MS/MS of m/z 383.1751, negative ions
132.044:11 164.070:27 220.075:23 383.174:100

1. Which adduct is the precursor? [M-H]-
2. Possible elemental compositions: C11H29N8O3PS (+0.7 ppm), C12H26ClF5N6 (-1.0 ppm), C17H28N4O4S (-2.0 ppm), C25H24N2O2 (-3.6 ppm); 39 CHNOPSFCl formulas within 5 ppm
3. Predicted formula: C25H24N2O2
4. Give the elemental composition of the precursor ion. C25H23N2O2-
5. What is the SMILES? CCOc1ccc(C(=O)NCC(c2ccccc2)c2c[nH]c3ccccc23)cc1
6. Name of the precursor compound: 4-ethoxy-N-[2-(1H-indol-3-yl)-2-phenylethyl]benzamide
7. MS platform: Orbitrap ID-X
8. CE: NCE 20%
